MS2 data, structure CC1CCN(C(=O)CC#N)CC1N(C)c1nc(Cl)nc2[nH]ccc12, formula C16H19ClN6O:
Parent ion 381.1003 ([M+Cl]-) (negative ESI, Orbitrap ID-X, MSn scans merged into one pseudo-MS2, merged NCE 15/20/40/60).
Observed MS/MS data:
BEGIN PEAKS
- 65.9978  708
- 116.0249  268
- 130.0280  36
- 143.0358  31
- 144.0435  70
- 180.0196  298
- 278.1160  360
- 345.1216  1000
END PEAKS
